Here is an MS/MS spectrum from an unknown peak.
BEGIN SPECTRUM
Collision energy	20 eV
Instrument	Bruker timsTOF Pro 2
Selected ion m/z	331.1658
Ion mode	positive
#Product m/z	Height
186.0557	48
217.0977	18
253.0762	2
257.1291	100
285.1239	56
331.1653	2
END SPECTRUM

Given [M+H]+, one obtains M = 331.1658 - 1.0073 = 330.1585 Da.
My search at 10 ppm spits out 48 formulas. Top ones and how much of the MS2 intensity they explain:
C10H24ClFN6O3 +0.8 ppm, 99%
C9H24FN6O4P +1.4 ppm, 99%
C18H22N2O4 +1.7 ppm, 99%
C10H26N4O6S +3.7 ppm, 99%
Tie-break: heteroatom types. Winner C18H22N2O4 (+1.7 ppm, RDBE 9); runner-up C10H26N4O6S needs more element kinds.
MS2 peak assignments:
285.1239 C16H17N2O3+, loss of ethanol (C2H6O)
257.1291 C15H17N2O2+, loss of C3H6O2
217.0977 C12H13N2O2+, loss of C6H10O2
186.0557 C11H8NO2+, loss of C7H15NO2
Fragment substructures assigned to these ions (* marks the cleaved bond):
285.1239 *C(=O)C(C)(C)N(C)C(=O)c1nc(-c2ccccc2)oc1C
257.1291 *C(C)(C)N(C)C(=O)c1nc(-c2ccccc2)oc1C
217.0977 *N(C)C(=O)c1nc(-c2ccccc2)oc1C
186.0557 *C(=O)c1nc(-c2ccccc2)oc1C
What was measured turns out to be CCOC(=O)C(C)(C)N(C)C(=O)c1nc(-c2ccccc2)oc1C, i.e. C18H22N2O4.
